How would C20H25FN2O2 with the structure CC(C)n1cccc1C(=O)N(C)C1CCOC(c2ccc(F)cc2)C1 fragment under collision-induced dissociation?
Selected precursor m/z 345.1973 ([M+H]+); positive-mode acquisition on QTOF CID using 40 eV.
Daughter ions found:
intense (>30%): 94.029 [C5H4NO+]	135.061 [C9H8F+]	136.076 [C8H10NO+]
moderate (5-30%): 109.045 [C7H6F+]	146.053 [C10H7F+]	161.077 [C11H10F+]
faint (<5%): 70.066 [C4H8N+]	115.055 [C9H7+]	122.097	133.045 [C9H6F+]	136.113	162.087	166.124
